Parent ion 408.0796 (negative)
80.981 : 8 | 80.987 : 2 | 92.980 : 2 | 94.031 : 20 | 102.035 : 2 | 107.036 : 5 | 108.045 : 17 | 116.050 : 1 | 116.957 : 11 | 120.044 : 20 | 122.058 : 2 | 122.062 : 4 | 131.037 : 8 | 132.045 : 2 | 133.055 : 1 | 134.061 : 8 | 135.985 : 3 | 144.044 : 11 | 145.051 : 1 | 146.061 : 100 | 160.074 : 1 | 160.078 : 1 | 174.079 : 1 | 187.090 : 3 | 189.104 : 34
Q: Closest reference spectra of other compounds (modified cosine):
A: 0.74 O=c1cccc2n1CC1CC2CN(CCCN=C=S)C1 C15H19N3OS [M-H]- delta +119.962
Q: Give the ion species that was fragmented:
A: [M+HCOO]-
Q: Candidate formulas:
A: C17H18ClN3O2S (+1.6 ppm), C13H8F3N9O (+2.8 ppm), C13H16F2N3O5P (+5.0 ppm); 115 CHNOPSFCl formulas within 10 ppm
Q: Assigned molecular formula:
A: C17H18ClN3O2S
Q: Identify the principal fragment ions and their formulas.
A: 189.104 C11H13N2O-; 146.061 C9H8NO-; 120.044 C7H6NO-; 108.045 C6H6NO-; 94.031 C5H4NO-
Q: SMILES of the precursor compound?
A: O=C(NCc1ccc(Cl)s1)N1CC2CC(C1)c1cccc(=O)n1C2
Q: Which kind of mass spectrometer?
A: Bruker timsTOF Pro 2
Q: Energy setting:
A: 60 eV
Q: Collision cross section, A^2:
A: 188.4
